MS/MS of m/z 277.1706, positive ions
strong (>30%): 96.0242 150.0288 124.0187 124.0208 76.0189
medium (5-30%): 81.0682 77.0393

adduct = [M+H-H2O]+
neutral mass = 294.1744
formula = C16H23FN2O2
smiles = O=C(NCC(CO)CC1CCCCC1)c1cncc(F)c1
instrument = Bruker timsTOF Pro 2
collision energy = 20/40/60 eV combined
ccs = 169.8
